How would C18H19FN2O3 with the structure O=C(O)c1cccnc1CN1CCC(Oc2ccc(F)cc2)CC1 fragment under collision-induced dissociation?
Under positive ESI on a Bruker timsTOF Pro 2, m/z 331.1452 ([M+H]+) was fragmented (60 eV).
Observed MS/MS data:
93.0575 100 C6H7N+
136.0399 91 C7H6NO2+
108.0446 76 C6H6NO+
80.0496 63 C5H6N+
109.0451 55 C7H6F+
92.0497 53 C6H6N+
96.0811 39 C6H10N+
82.0653 36 C5H8N+
163.0508 34
84.0808 28 C5H10N+
97.0887 25 C6H11N+
125.0399 25 C7H6FO+
147.0563 25
95.0291 21 C6H4F+
120.0451 20
68.0496 17 C4H6N+
165.0689 12
78.0337 10 C5H4N+
174.0558 9
130.0658 9
CCS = 179.5
